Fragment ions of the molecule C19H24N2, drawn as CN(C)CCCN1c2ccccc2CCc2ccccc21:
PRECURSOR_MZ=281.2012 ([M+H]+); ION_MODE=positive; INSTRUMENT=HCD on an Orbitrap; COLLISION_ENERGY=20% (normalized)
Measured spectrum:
58.0647 128
86.0959 999
236.1430 21
281.2011 178
